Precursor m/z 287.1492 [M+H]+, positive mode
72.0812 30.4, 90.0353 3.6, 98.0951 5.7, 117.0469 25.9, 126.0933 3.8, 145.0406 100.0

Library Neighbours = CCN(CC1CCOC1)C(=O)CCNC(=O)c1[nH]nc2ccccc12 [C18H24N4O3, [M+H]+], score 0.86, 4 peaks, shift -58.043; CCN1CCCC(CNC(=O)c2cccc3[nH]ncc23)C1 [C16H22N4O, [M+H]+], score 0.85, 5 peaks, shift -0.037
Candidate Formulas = C15H18N4O2 (-3.7 ppm), C15H23FO2S (+5.7 ppm), C9H24Cl2N6 (-7.1 ppm), C10H24ClFN4S (+8.7 ppm); 24 CHNOPSFCl formulas within 10 ppm
Formula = C15H18N4O2
Precursor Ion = C15H19N4O2+
Name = N-[1-oxo-1-(pyrrolidin-1-yl)propan-2-yl]-1H-indazole-6-carboxamide
Smiles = CC(NC(=O)c1ccc2cn[nH]c2c1)C(=O)N1CCCC1
Instrument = Bruker timsTOF Pro 2
Collision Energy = 40 eV
Ccs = 168.8
